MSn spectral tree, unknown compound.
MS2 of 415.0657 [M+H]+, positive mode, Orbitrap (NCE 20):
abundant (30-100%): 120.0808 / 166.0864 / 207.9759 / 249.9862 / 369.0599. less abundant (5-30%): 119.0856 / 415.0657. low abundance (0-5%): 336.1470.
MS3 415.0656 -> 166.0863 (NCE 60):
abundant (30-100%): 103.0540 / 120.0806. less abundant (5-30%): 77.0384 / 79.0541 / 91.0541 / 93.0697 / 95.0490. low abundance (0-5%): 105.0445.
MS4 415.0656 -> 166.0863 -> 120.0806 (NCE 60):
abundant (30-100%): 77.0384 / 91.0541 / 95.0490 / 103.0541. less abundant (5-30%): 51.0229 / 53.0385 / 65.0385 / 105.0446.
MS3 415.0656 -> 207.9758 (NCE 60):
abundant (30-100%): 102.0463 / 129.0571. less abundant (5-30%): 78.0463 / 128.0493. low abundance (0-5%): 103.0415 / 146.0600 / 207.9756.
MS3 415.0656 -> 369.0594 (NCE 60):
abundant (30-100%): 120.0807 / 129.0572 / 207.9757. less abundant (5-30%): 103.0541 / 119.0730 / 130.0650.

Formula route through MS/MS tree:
C20H20BrN2O3+ -(C11H8BrNO)-> C9H12NO2+ -(CH2O2)-> C8H10N+
C20H20BrN2O3+ -(C11H13NO3)-> C9H7BrN+
C20H20BrN2O3+ -(CH2O2)-> C19H18BrN2O+
- Determine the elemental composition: C20H19BrN2O3
- Compound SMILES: O=C(CCn1ccc2c(Br)cccc21)NC(Cc1ccccc1)C(=O)O
